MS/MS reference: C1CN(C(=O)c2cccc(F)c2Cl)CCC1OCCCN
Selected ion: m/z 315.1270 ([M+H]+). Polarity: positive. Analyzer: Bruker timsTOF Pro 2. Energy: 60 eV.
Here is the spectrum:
big peaks (>30%): [128.9906 [C6H3ClF+], 156.9855 [C7H3ClFO+]]
mid-size peaks (5-30%): [108.9845 [C6H2Cl+], 156.9971]
small peaks (<5%): [74.0159, 93.0143 [C6H2F+], 126.9949]
